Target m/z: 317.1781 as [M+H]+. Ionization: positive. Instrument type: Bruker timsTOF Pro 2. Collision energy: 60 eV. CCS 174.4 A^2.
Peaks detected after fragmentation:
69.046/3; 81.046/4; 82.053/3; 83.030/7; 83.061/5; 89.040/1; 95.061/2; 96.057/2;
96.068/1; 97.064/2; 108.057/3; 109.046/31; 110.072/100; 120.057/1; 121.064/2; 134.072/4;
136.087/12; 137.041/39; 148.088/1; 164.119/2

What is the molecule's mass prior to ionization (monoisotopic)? 316.1699
What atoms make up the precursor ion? C17H22FN4O+
What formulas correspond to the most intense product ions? 137.041 C8H6FO+, 109.046 C7H6F+, 83.061 C4H7N2+, 82.053 C4H6N2+
Calculated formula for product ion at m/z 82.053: C4H6N2+
The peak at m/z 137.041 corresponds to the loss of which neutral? C9H16N4
What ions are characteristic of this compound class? 109.046 = fluorobenzyl
Neutral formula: C17H21FN4O
In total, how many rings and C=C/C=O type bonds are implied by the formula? 9
Annotated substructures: amide, aniline nitrogen, benzene ring, piperidine, imidazole, aryl fluoride
Connectivity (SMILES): Cc1cccc(C(=O)NC2CCN(c3nccn3C)CC2)c1F
